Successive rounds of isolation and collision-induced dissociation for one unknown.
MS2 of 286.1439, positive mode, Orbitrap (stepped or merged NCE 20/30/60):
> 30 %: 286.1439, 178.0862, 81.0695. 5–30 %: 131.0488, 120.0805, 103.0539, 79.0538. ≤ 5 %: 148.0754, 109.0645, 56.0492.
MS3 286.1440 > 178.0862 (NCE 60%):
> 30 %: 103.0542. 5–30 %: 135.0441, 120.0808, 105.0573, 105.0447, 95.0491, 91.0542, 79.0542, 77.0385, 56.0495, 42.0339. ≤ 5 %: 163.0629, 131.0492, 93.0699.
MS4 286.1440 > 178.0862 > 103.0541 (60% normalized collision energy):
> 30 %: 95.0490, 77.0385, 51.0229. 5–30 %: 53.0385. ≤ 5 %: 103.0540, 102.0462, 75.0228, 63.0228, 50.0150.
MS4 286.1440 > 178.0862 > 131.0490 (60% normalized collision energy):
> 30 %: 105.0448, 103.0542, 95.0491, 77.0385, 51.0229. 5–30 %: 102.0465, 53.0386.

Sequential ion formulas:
C17H20NO3+ -(C7H8O)-> C10H12NO2+ -(C2H5NO2)-> C8H7+
C17H20NO3+ -(C7H8O)-> C10H12NO2+ -(CH5NO)-> C9H7O+
Question: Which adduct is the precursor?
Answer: [M+H-H2O]+
Question: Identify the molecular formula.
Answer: C17H21NO4
Question: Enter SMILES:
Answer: CC(O)(CNC(=O)C1CC=CCC1)c1ccc2c(c1)OCO2
